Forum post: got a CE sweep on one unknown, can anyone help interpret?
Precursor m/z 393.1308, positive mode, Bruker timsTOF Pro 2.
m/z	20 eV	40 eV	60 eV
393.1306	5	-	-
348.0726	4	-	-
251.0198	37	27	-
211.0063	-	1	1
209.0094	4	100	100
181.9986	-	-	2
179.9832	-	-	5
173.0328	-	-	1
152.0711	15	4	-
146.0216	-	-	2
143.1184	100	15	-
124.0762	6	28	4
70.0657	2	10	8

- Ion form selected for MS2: [M+H]+
- Note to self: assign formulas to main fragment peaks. 251.0198 C9H7ClF3N2O+; 152.0711 C8H10NO2+; 143.1184 C7H15N2O+; 124.0762 C7H10NO+
- Empirical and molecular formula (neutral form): C16H20ClF3N4O2
- Compound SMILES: CN(C)C(=O)C1CCCN1C(=O)CCNc1ncc(C(F)(F)F)cc1Cl
- Molecule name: 1-(3-{[3-chloro-5-(trifluoromethyl)pyridin-2-yl]amino}propanoyl)-N,N-dimethylpyrrolidine-2-carboxamide
